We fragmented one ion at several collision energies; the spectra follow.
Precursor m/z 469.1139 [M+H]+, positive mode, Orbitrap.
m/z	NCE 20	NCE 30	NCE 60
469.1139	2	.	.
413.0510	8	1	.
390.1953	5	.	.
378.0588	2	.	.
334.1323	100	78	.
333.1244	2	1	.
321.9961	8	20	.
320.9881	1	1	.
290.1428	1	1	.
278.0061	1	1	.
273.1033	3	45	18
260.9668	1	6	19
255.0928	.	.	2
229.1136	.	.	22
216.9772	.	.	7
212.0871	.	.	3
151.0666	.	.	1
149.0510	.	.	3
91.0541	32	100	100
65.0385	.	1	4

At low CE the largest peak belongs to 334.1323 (C17H19FN2O4+); by high CE, 91.0541 (C7H7+) is largest.
Q: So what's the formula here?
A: C21H26BrFN2O4
Q: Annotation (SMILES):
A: CC(C)(C)OC(=O)Nc1cc(Br)c(NCC(O)COCc2ccccc2)cc1F
